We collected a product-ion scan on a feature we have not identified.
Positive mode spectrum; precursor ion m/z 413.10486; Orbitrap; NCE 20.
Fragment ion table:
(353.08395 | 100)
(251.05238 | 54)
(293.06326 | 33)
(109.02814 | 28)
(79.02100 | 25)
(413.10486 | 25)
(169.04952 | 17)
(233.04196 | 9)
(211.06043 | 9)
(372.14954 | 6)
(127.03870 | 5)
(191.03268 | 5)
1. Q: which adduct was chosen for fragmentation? [M+Na]+
2. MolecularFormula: C16H22O11
3. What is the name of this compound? beta-D-Glucose pentaacetate
4. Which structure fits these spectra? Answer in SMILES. CC(=O)OCC1OC(OC(C)=O)C(OC(C)=O)C(OC(C)=O)C1OC(C)=O
5. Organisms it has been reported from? Wendlandia tinctoria
